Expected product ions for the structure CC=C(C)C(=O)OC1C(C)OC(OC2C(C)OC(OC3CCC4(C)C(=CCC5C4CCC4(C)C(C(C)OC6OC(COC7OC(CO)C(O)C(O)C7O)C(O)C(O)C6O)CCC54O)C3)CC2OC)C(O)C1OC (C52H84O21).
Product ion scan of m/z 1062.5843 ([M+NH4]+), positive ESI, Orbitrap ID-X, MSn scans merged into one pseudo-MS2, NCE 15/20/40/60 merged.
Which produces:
355.1752 100 C18H27O7+
243.1229 46 C12H19O5+
83.0490 46 C5H7O+
97.0647 41 C6H9O+
55.0542 25 C4H7+
113.0597 14 C6H9O2+
299.2373 12
241.1072 12 C12H17O5+
111.0440 9 C6H7O2+
179.0553 9 C6H11O6+
143.0703 9
95.0491 8 C6H7O+
